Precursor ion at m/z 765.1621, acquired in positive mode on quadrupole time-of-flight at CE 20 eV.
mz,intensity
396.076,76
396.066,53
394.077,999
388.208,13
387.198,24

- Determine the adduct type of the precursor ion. [2M+Na]+
- Empirical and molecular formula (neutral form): C16H21NO5S2
- Which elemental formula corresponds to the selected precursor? C32H42N2NaO10S4+
